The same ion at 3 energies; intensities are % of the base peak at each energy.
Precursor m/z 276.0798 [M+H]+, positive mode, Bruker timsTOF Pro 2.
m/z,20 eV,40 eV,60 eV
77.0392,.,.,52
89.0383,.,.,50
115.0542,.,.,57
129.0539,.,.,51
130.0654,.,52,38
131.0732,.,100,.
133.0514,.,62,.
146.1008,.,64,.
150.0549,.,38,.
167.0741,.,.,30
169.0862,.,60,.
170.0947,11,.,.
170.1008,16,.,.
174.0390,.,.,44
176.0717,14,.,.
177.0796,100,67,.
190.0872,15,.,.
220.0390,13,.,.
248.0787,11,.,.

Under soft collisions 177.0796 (C10H11NO2+) leads; under hard collisions 115.0542 (C9H7+) leads.
Q: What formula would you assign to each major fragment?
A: 190.0872 C11H12NO2+, 177.0796 C10H11NO2+, 176.0717 C10H10NO2+, 150.0549 C8H8NO2+, 133.0514 C8H7NO+, 131.0732 C9H9N+, 130.0654 C9H8N+, 115.0542 C9H7+
Q: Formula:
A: C13H13N3O2S
Q: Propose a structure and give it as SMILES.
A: c1ccc(C(=O)O)c2c1N(Cc1cnns1)CCC2
